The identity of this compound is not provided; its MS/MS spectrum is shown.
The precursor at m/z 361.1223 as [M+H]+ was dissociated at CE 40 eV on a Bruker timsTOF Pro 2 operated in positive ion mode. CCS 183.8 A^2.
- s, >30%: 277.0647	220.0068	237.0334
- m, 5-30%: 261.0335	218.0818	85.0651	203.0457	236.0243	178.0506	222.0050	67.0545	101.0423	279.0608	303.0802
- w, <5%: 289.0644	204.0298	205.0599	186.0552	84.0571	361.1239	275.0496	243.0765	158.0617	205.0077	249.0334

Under [M+H]+, neutral M equals 361.1223 - 1.0073 = 360.1150 Da.
A 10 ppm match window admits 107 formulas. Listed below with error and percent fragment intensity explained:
C9H22FN6O4PS +1.5 ppm, 85%
C18H20N2O4S +1.8 ppm, 93%
C16H22F2N2OS2 +2.4 ppm, 94%
Fragment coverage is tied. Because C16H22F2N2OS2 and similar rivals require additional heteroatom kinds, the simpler C18H20N2O4S is chosen (+1.8 ppm; RDBE 10).
Fragment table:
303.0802 C15H15N2O3S+, loss of C3H6O
279.0608 C16H11N2OS+, loss of C2H10O3
277.0647 C13H13N2O3S+, loss of C5H8O
261.0335 C12H9N2O3S+, loss of C6H12O
236.0243 C10H8N2O3S+, loss of C8H13O
220.0068 C10H6NO3S+, loss of C8H15NO
203.0457 C10H7N2O3+, loss of C8H14OS
85.0651 C5H9O+, loss of C13H12N2O3S
67.0545 C5H7+, loss of C13H14N2O4S
Fragment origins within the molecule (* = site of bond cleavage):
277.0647 *n1c(SCC=C)nc2cc(C(=O)OC)ccc2c1=O
236.0243 *Sc1nc2cc(C(=O)OC)ccc2c(=O)n1*
203.0457 *c1nc2cc(C(=O)OC)ccc2c(=O)n1*
85.0651 *CC1CCCO1
Structure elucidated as C=CCSc1nc2cc(C(=O)OC)ccc2c(=O)n1CC1CCCO1; its formula is C18H20N2O4S.
